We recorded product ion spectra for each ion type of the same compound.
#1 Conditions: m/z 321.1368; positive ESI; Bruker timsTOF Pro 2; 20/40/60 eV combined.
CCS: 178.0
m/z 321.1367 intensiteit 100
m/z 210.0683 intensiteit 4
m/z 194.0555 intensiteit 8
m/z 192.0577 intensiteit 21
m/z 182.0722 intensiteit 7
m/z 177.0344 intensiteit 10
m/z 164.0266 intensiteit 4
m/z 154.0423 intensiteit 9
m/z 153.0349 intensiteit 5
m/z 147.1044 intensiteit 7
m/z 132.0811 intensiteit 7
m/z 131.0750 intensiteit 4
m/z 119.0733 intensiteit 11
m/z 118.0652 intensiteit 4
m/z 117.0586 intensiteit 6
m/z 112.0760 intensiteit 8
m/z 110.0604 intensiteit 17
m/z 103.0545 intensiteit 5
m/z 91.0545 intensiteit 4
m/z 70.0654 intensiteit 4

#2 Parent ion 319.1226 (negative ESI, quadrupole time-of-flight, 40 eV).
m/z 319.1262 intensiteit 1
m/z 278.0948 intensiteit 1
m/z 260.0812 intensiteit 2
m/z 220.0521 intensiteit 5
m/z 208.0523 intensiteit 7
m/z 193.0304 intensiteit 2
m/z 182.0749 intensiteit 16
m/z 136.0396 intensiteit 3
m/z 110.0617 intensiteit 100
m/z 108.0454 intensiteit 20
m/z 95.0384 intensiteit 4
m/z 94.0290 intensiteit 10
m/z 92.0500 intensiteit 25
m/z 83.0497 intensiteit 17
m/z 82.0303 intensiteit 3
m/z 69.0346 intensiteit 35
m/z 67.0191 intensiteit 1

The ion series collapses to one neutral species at 320.1295 from 321.1368 as [M+H]+; 320.1299 from 319.1226 as [M-H]-.
Give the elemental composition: C17H21ClN2O2. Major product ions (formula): from the [M+H]+ precursor, 192.0577 C11H11ClN+, 154.0423 C8H9ClN+, 119.0733 C8H9N+, 112.0760 C6H10NO+, 110.0604 C6H8NO+. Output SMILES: CCc1ccc(Cl)c(CC)c1NC(=O)Cc1c(C)noc1C.
